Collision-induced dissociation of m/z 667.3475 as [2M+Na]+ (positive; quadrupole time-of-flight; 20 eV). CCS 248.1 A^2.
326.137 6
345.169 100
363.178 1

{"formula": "C19H22N4O", "fragments": "345.169 C19H22N4NaO+"}
